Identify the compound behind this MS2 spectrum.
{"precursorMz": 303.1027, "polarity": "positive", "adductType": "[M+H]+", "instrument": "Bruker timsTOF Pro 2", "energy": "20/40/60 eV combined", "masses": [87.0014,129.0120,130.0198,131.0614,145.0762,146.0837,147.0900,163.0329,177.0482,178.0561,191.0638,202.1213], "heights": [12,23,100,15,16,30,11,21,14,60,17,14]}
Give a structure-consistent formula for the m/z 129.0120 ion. C4H5N2OS+. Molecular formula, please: C13H14N6OS. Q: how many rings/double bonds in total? 10. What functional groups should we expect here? thioether, benzene ring. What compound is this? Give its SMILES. Cc1cc(C)cc(-n2nnnc2SCc2nnc(C)o2)c1.
